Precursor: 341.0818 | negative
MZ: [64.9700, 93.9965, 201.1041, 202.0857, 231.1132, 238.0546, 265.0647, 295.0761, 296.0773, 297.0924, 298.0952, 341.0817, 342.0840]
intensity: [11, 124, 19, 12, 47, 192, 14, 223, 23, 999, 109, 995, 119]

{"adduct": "[M-H]-", "formula": "C14H18N2O6S", "fragments": "297.0924 C13H17N2O4S-, 295.0761 C13H15N2O4S-, 238.0546 C11H12NO3S-, 93.9965 CH4NO2S-", "neutral_losses": "CO2 (carbon dioxide) to 297.0924; CH2O2 (formic acid (or H2O + CO)) to 295.0761", "smiles": "CNS(=O)(=O)c1cc(C(=O)N(CC(=O)O)C2CC2)ccc1OC", "instrument": "Bruker timsTOF Pro 2", "collision_energy": "20 eV", "ccs": "172.3"}
